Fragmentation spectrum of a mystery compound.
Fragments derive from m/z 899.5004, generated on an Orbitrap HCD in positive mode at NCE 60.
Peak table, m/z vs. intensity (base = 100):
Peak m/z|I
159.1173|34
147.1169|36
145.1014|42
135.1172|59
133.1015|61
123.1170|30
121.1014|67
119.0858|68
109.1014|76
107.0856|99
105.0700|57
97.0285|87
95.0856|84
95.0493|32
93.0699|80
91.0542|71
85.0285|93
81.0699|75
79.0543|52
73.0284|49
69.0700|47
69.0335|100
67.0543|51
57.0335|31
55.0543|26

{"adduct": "[M+H]+", "formula": "C46H74O17", "class": "Lipids and lipid-like molecules / Prenol lipids", "smiles": "OCC1OC(OC2C(OC3CCC4(C)C(CCC5(C)C4CCC4C6C7(CC45CO7)OCC(C=C(C)C)C6(C)O)C3(C)C)OCC(O)C2OC2OC(CO)C(O)C(O)C2O)C(O)C1O", "name": "Bacopasaponin C"}
